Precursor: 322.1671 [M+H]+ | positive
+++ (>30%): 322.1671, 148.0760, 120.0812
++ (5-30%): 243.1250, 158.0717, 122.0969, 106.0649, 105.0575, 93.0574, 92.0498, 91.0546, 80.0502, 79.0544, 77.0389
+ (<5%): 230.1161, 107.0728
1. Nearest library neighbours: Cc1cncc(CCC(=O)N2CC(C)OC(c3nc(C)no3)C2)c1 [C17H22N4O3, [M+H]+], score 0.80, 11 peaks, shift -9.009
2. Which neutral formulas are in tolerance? C18H19N5O (+2.7 ppm), C13H25FN3O3P (-6.0 ppm), C16H29Cl2NO (-8.7 ppm); 25 CHNOPSFCl formulas within 10 ppm
3. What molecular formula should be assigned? C18H19N5O
4. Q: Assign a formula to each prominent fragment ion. 148.0760 C9H10NO+, 120.0812 C8H10N+, 93.0574 C6H7N+
5. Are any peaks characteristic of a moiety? 77.0389 = phenyl
6. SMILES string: CN(C)c1cccc(C(=O)Nc2cnn(Cc3ccncc3)c2)c1
7. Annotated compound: 3-(dimethylamino)-N-{1-[(pyridin-4-yl)methyl]-1H-pyrazol-4-yl}benzamide
8. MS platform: Bruker timsTOF Pro 2
9. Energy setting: stepped 20/40/60 eV
10. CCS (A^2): 193.9
